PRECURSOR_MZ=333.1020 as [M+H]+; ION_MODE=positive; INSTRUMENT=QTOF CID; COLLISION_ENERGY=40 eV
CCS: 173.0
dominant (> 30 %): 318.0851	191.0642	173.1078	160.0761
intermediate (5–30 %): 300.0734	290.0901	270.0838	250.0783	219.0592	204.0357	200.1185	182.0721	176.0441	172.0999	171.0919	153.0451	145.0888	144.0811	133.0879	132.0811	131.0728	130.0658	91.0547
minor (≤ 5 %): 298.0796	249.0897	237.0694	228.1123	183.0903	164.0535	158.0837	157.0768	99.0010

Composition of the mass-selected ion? C15H17N4O3S+
Write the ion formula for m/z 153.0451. C10H5N2+
Anyone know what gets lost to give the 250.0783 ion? C3H3N2O
Based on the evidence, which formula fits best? C15H16N4O3S
Sum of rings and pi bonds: 10
Inferred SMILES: Cc1nc(CS(=O)(=O)c2nccn2-c2ccc(C)c(C)c2)no1
Chemical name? 3-({[1-(3,4-dimethylphenyl)-1H-imidazol-2-yl]sulfonyl}methyl)-5-methyl-1,2,4-oxadiazole
